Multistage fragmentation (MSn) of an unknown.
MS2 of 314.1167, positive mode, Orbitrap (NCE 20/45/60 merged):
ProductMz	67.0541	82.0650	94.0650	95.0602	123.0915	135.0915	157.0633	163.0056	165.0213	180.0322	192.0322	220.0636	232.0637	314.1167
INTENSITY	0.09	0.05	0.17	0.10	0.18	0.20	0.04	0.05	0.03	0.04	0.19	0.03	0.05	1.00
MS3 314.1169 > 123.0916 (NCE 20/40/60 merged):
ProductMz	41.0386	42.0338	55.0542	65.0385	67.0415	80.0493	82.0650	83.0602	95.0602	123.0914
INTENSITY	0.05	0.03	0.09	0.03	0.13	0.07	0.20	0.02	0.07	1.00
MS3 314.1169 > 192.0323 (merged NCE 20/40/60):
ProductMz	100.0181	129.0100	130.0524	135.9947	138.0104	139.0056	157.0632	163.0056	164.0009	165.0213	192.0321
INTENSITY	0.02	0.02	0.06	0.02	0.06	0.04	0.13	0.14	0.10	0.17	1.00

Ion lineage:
C16H17ClN5+ -(C9H6ClN3)-> C7H11N2+
C16H17ClN5+ -(C7H10N2)-> C9H7ClN3+
1. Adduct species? [M+H]+
2. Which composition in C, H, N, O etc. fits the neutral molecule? C16H16ClN5
3. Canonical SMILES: Cc1nccn1CC1CN(c2ncnc3ccc(Cl)cc23)C1
